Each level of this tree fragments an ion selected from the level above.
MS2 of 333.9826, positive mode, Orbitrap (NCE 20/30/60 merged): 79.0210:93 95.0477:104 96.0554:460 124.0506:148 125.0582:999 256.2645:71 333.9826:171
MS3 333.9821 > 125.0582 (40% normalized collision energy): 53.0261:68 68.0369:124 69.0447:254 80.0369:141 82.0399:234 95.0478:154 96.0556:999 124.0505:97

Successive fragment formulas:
C11H10Cl2N3O3S+ -(C6H3Cl2O2S)-> C5H7N3O+
adduct	[M+H]+
formula	C11H9Cl2N3O3S
smiles	COc1nccnc1NS(=O)(=O)c1cccc(Cl)c1Cl
